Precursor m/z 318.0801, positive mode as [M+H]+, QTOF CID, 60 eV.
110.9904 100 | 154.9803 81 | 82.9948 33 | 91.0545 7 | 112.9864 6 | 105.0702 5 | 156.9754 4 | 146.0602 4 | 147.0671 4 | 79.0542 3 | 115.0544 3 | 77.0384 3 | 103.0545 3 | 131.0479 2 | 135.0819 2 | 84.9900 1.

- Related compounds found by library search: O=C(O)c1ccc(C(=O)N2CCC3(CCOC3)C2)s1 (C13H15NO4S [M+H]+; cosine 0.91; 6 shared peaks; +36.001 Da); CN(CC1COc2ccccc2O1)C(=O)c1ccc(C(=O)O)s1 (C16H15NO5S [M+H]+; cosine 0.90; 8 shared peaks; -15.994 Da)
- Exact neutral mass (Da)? 317.0722
- Candidate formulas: C14H9F2N5O2 (+1.2 ppm), C16H15NO4S (+2.0 ppm), C11H16ClN5O2S (+4.7 ppm), C9H15F3N3O4P (-7.6 ppm); 57 CHNOPSFCl formulas within 10 ppm
- MolecularFormula: C16H15NO4S
- Substructure-indicative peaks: 91.0545 = benzyl/tropylium, 77.0384 = phenyl
- Which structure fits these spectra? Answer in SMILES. COc1cccc2c1CCN(C(=O)c1ccc(C(=O)O)s1)C2
- Name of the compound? 5-(5-methoxy-1,2,3,4-tetrahydroisoquinoline-2-carbonyl)thiophene-2-carboxylic acid
